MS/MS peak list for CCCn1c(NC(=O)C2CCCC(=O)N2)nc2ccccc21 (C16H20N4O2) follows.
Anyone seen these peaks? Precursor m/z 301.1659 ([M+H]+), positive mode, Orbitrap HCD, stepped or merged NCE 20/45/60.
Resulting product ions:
1) 55.0177|28 C3H3O+
2) 55.0541|3 C4H7+
3) 70.0650|12 C4H8N+
4) 98.0600|47 C5H8NO+
5) 134.0712|79 C7H8N3+
6) 160.0506|3 C8H6N3O+
7) 176.1184|100 C10H14N3+
8) 202.0977|3 C11H12N3O+
9) 256.1445|3 C15H18N3O+
10) 301.1656|88 C16H21N4O2+
